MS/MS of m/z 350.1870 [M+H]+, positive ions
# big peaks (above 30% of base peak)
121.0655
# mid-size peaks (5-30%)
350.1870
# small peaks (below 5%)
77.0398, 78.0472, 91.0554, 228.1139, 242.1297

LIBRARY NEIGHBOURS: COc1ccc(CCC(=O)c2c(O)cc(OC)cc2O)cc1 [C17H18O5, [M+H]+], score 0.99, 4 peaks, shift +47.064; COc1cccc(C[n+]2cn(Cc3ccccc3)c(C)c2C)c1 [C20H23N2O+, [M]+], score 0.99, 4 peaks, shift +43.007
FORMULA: C21H23N3O2
PRECURSOR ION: C21H24N3O2+
FRAGMENTS: 121.0655 C8H9O+, 91.0554 C7H7+, 77.0398 C6H5+
SMILES: C=CCN(Cc1ccc(OC)cc1)Cc1cc(=O)n2cc(C)ccc2n1
INSTRUMENT: Bruker timsTOF Pro 2
COLLISION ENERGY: stepped 20/40/60 eV
CCS: 185.8
